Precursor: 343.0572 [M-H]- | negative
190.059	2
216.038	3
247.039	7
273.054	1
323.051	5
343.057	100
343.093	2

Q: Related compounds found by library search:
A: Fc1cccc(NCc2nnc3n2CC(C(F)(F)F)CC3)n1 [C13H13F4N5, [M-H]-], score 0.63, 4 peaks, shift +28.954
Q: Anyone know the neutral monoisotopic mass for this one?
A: 344.0652
Q: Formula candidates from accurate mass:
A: C14H12ClF3N4O (-2.0 ppm), C15H10F2N6S (-3.2 ppm), C12H19F2O5PS (-4.1 ppm); 63 CHNOPSFCl formulas within 5 ppm
Q: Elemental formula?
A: C14H12ClF3N4O
Q: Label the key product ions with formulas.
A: 323.051 C14H10ClF2N4O-; 247.039 C11H8ClN4O-
Q: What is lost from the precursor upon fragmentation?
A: FH (hydrogen fluoride) to 323.051
Q: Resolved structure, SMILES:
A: O=C(Nc1ccc(Cl)cc1)c1cnn2c1NCCC2C(F)(F)F
Q: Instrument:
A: Orbitrap ID-X
Q: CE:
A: NCE 20
